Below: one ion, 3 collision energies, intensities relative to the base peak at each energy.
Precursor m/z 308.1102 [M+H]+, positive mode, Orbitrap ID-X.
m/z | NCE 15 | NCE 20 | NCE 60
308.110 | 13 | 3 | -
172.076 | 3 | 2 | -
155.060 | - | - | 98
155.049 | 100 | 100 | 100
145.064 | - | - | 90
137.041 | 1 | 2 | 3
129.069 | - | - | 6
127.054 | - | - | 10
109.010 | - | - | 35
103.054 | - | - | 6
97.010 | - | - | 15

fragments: 155.049 C11H7O+; 109.010 C6H5S+; 97.010 C5H5S+
formula: C19H17NOS
smiles: O=C(NCC1(c2cccs2)CC1)c1cccc2ccccc12
